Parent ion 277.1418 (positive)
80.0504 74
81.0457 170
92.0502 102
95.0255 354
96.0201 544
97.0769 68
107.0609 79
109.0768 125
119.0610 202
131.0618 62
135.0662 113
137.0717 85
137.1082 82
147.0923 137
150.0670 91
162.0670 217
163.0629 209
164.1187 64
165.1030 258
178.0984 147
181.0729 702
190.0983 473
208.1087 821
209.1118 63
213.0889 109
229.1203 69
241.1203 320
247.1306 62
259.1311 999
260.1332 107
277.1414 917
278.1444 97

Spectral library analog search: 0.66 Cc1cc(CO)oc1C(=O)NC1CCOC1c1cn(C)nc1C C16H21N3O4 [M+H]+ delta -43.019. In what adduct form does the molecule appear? [M+H]+. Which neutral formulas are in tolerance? C10H21N4O3P (-2.2 ppm), C11H21ClN4O2 (-2.8 ppm), C12H16N6O2 (+3.8 ppm), C14H22F2OS (-5.1 ppm), C12H24N2OS2 (+5.5 ppm); 18 CHNOPSFCl formulas within 10 ppm. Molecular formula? C12H16N6O2. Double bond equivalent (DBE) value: 8. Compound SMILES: CCn1nccc1C1OCCC1NC(=O)c1nc[nH]n1. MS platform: Bruker timsTOF Pro 2. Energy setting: 20/40/60 eV combined. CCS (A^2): 163.5.
